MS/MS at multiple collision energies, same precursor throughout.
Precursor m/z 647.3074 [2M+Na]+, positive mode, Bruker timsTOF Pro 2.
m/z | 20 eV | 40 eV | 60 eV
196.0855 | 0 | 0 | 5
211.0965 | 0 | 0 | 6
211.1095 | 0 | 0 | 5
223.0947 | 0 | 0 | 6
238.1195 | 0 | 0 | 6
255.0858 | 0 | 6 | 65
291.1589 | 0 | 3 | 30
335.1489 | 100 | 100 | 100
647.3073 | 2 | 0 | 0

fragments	335.1489 C17H20N4NaO2+, 255.0858 C11H12N4NaO2+
formula	C17H20N4O2
name	[1,1'-bi(cyclopropane)]-1-yl 1-(4,6-dimethylpyrimidin-2-yl)-3-methyl-1H-pyrazole-4-carboxylate
smiles	Cc1cc(C)nc(-n2cc(C(=O)OC3(C4CC4)CC3)c(C)n2)n1
